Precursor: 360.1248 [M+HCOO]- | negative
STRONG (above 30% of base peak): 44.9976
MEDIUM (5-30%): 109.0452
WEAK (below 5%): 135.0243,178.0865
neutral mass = 315.1271
formula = C18H18FNO3
precursor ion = C19H19FNO5-
fragments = 44.9976 CHO2-
rdbe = 10
smiles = O=C(Cc1ccc(F)cc1)Nc1cccc(C2OCCCO2)c1
instrument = Orbitrap ID-X
collision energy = NCE 60
